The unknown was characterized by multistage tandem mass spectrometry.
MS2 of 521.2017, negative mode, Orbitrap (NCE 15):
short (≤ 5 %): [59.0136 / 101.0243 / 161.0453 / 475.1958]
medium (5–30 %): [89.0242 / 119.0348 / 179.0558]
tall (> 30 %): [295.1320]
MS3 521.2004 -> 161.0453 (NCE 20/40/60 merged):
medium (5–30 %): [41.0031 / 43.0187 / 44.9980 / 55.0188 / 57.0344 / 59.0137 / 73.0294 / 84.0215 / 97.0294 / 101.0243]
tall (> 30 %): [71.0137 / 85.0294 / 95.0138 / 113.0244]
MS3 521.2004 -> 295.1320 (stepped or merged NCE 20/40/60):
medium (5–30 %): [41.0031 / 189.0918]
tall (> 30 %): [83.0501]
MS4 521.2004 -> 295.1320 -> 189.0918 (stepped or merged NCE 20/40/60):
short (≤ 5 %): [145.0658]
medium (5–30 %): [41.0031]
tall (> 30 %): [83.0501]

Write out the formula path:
C26H33O11- -(C20H24O6)-> C6H9O5-
C26H33O11- -(C7H14O8)-> C19H19O3- -(C7H6O)-> C12H13O2-
Note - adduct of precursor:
[M+HCOO]-
Neutral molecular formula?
C25H32O9
Structure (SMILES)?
O=C(CCc1ccc(O)cc1)CC(CCc1ccc(O)cc1)OC1OC(CO)C(O)C(O)C1O
Molecule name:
1,7-bis(4-hydroxyphenyl)-5-[(2R,3R,4S,5S,6R)-3,4,5-trihydroxy-6-(hydroxymethyl)oxan-2-yl]oxyheptan-3-one
